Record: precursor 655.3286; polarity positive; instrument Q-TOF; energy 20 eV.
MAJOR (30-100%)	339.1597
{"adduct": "[2M+Na]+", "formula": "C17H21FN4O"}
